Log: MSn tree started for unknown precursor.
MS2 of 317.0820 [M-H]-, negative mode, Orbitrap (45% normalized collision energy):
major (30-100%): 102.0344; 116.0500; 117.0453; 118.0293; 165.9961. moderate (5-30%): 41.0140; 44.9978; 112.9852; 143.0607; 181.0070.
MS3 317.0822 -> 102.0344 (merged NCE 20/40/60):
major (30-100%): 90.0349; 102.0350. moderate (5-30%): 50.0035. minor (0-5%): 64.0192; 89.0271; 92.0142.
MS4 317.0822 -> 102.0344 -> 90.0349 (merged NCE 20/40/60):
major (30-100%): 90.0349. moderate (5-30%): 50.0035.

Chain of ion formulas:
C13H13N6O2S- -(C6H9N5O2S)-> C7H4N- -(C)-> C6H4N-
1. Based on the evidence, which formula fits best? C13H14N6O2S
2. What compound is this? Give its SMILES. N#Cc1ccc(S(=O)(=O)NC2CCc3nnnn3CC2)cc1
